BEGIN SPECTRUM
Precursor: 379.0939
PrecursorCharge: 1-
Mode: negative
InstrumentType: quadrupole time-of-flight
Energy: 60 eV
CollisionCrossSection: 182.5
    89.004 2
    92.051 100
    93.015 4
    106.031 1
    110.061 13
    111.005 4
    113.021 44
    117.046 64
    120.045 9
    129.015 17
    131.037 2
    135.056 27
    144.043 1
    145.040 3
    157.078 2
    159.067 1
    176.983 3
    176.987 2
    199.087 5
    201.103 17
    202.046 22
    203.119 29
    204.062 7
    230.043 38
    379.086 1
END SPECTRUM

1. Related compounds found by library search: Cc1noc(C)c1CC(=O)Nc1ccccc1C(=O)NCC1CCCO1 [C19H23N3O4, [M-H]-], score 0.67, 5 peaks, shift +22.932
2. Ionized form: [M-H]-
3. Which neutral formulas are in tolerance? C18H18F2N2O3S (+1.5 ppm), C21H14F6 (+3.2 ppm), C18H21ClF4S (+6.1 ppm), C15H14F2N6O4 (-8.6 ppm); 165 CHNOPSFCl formulas within 10 ppm
4. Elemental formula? C18H18F2N2O3S
5. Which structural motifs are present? amide; aniline nitrogen; sulfonamide; benzene ring; piperidine; aryl fluoride
6. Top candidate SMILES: O=C(c1ccccc1NS(=O)(=O)c1ccc(F)cc1F)N1CCCCC1
